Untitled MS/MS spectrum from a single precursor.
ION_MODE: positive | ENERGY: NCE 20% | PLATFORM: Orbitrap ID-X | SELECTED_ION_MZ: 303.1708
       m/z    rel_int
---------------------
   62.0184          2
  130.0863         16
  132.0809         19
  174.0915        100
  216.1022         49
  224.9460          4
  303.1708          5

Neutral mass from [M+H]+: 303.1708 - 1.0073 = 302.1635 Da.
Within 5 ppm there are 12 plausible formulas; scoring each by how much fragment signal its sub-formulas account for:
C9H24ClFN6O2 +0.6 ppm, 26%
C10H22N8OS -0.7 ppm, 11%
C8H24FN6O3P +1.2 ppm, 97%
C17H22N2O3 +1.6 ppm, 97%
C12H23ClN6O +4.4 ppm, 26%
Tie-break: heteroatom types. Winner C17H22N2O3 (+1.6 ppm, RDBE 8); runner-up C8H24FN6O3P needs more element kinds.
Fragment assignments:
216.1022 C13H14NO2+, loss of C4H9NO
174.0915 C11H12NO+, loss of C6H11NO2
132.0809 C9H10N+, loss of C8H13NO3
130.0863 C6H12NO2+, loss of C11H11NO
Substructure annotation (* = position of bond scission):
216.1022 *C(=O)CC1c2ccccc2CCN1C(C)=O
174.0915 *C1c2ccccc2CCN1C(C)=O
132.0809 *C1c2ccccc2CCN1*
130.0863 *CC(=O)N1CC(C)(O)C1
Solution: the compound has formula C17H22N2O3 and SMILES C1(CC(=O)N2CC(C)(O)C2)c2ccccc2CCN1C(C)=O.
